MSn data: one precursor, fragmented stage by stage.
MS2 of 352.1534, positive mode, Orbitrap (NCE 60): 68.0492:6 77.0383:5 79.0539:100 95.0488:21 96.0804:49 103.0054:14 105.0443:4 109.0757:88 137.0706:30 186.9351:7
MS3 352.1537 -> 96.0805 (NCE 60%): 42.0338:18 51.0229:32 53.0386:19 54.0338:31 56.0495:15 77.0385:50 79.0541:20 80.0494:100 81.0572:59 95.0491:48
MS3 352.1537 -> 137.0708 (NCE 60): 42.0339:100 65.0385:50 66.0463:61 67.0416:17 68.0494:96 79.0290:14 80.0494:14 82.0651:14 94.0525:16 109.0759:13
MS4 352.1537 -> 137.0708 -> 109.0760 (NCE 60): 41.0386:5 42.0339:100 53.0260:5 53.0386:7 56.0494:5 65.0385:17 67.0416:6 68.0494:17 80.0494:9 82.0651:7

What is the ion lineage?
C16H23ClN5O2+ -(C10H13ClN4O2)-> C6H10N+
C16H23ClN5O2+ -(C9H14ClN3O)-> C7H9N2O+ -(CO)-> C6H9N2+
ADDUCT: [M+H]+
FORMULA: C16H22ClN5O2
SMILES: Cc1cc(CC(=O)NC2CC(Cn3cc(Cl)cn3)CC2O)n(C)n1
